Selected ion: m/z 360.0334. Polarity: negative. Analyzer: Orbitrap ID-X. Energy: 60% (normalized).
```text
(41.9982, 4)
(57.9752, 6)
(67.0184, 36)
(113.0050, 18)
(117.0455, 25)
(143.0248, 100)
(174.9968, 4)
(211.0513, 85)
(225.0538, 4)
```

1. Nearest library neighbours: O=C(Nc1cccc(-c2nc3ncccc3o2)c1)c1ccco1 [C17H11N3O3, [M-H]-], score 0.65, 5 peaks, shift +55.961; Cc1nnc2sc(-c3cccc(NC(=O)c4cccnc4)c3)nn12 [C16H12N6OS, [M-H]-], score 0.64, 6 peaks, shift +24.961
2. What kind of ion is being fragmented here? [M+Cl]-
3. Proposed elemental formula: C15H11N5O2S
4. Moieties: amide; benzene ring; furan
5. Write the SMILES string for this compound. Cc1nnc2sc(-c3ccc(NC(=O)c4ccco4)cc3)nn12
